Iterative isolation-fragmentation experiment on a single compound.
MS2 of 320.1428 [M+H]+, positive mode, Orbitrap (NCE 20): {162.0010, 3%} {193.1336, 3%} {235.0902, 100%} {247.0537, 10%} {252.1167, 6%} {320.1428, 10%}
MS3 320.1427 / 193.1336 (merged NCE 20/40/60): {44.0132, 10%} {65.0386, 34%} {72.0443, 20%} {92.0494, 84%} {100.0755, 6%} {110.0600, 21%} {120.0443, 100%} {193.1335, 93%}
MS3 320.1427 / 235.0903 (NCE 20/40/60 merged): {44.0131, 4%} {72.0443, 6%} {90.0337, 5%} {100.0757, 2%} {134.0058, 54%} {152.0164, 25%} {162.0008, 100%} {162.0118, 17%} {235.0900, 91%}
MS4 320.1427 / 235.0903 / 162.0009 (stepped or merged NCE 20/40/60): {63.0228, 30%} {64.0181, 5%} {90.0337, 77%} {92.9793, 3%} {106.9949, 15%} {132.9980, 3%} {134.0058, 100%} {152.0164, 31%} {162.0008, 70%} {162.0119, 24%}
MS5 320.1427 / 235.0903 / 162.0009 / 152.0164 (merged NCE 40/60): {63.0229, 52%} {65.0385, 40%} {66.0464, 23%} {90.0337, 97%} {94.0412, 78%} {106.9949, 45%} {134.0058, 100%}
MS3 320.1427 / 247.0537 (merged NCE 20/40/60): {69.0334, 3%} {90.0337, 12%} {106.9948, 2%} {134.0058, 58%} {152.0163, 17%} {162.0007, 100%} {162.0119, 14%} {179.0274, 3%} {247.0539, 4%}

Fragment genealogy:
C16H22N3O2S+, minus C5H5NOS gives C11H17N2O+
C16H22N3O2S+, minus C4H7NO gives C12H15N2OS+, minus C4H11N gives C8H4NOS+
C16H22N3O2S+, minus C4H11N gives C12H11N2O2S+
Question: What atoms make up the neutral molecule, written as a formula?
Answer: C16H21N3O2S
Question: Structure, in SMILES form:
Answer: CCN(CC)C(=O)c1cccc(NC(=S)NC(=O)C2CC2)c1
